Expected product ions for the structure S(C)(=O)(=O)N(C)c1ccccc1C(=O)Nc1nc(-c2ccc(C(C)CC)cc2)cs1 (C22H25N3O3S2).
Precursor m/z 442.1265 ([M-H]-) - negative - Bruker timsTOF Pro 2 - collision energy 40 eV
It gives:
strong (>30%): 364.1500 [C21H22N3OS-]
medium (5-30%): 174.0675 231.0965 [C13H15N2S-]
weak (<5%): 190.0206 [C9H6N2OS-] 349.1253 366.1510
Ion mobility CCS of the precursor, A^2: 214.9
